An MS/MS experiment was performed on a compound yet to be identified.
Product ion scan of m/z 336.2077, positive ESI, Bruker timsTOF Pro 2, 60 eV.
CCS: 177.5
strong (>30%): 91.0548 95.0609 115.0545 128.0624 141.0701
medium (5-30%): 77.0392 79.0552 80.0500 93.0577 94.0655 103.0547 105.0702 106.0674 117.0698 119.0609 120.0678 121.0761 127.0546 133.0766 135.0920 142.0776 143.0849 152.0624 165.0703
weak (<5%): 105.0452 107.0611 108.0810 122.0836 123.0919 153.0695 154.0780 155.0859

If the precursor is [M+H]+, then M = 336.2077 - 1.0073 = 335.2004 Da.
19 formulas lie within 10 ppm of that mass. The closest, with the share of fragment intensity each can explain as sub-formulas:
C18H26FN3O2 -1.4 ppm, 98%
C21H25N3O +2.0 ppm, 99%
C11H23F2N9O +3.2 ppm, 75%
C14H22FN9 +6.6 ppm, 98%
C18H29N3OS -8.1 ppm, 96%
Since C21H25N3O explains more fragment intensity than any rival, it was chosen (+2.0 ppm, RDBE 11).
Identify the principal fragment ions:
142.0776 C11H10+, loss of C10H16N3O
141.0701 C11H9+, loss of C10H17N3O
128.0624 C10H8+, loss of C11H18N3O
121.0761 C7H9N2+, loss of C14H17NO
115.0545 C9H7+, loss of C12H19N3O
105.0702 C8H9+, loss of C13H17N3O
95.0609 C5H7N2+, loss of C16H19NO
91.0548 C7H7+, loss of C14H19N3O
77.0392 C6H5+, loss of C15H21N3O; phenyl
The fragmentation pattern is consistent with Cn1cc(CC2CN(C(=O)C3C4CCC3(c3ccccc3)C4)C2)cn1, formula C21H25N3O.
